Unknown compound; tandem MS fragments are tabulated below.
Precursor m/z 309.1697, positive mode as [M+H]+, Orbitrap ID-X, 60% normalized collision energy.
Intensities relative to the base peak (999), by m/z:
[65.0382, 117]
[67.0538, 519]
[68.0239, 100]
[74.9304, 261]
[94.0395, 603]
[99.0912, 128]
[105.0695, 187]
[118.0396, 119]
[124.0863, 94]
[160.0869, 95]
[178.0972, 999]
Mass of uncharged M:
308.1637
Report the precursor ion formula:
C18H21N4O+
Fragment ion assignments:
160.0869 C9H10N3+; 118.0396 C6H4N3+; 105.0695 C8H9+
Q: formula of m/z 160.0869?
C9H10N3+
Fragment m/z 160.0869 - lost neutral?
C9H11NO
Empirical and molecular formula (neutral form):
C18H20N4O
RDB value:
11
Key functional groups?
amide, benzene ring, pyrazole, pyrimidine
What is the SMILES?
CC(C)c1cc(C(=O)Nc2cc(C)cc(C)c2)nc2ccnn12
Compound:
N-(3,5-DIMETHYLPHENYL)-7-(PROPAN-2-YL)PYRAZOLO[1,5-A]PYRIMIDINE-5-CARBOXAMIDE
